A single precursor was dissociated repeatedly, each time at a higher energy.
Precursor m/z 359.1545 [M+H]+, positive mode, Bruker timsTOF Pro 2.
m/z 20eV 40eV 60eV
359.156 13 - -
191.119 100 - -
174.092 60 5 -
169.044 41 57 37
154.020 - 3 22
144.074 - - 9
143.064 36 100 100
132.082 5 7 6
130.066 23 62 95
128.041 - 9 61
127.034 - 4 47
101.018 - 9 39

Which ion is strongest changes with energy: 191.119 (C11H15N2O+) at the low end, 143.064 (C6H11N2S+) at the high end.
formula	C18H22N4O2S
smiles	CC(C)c1cnc(NC(=O)NC(CO)Cc2c[nH]c3ccccc23)s1
